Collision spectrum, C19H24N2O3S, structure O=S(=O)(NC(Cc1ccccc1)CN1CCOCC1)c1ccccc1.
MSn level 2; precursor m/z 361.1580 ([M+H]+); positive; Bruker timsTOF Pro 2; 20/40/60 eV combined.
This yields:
77.0393/102 (C6H5+)
91.0549/406 (C7H7+)
100.0763/216 (C5H10NO+)
112.0763/25 (C6H10NO+)
115.0548/29 (C9H7+)
117.0700/118 (C9H9+)
141.0010/88 (C6H5O2S+)
170.0276/32 (C7H8NO2S+)
204.1386/189 (C13H18NO+)
361.1590/999 (C19H25N2O3S+)
CCS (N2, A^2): 181.1
